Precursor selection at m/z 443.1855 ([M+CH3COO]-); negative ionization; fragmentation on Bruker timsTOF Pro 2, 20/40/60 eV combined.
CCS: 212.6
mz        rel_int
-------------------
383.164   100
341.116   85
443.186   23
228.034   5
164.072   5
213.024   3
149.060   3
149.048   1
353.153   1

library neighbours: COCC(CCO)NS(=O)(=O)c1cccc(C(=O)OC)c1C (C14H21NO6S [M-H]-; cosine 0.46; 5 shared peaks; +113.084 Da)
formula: C18H28N2O5S
smiles: N1(CC(C)C)CCOC(CNS(=O)(=O)c2cc(C(=O)OC)ccc2C)C1
